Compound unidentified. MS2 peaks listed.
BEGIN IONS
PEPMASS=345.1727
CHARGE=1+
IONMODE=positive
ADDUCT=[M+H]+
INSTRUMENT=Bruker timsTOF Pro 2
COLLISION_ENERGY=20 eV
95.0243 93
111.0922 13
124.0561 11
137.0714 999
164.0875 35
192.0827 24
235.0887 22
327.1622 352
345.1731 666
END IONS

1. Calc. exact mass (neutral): 344.1649
2. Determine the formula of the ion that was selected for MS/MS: C18H22FN4O2+
3. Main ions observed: 327.1622 C18H20FN4O+; 164.0875 C10H11FN+; 137.0714 C7H9N2O+; 95.0243 C4H3N2O+
4. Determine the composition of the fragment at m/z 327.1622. C18H20FN4O+
5. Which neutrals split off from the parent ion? H2O (water) to 327.1622
6. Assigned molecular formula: C18H21FN4O2
7. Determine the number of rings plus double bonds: 10
8. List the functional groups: amide; lactam; benzene ring; pyrazole; aryl fluoride
9. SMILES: CC(C)n1cc(C(=O)NC2CCCN(c3ccccc3F)C2=O)cn1
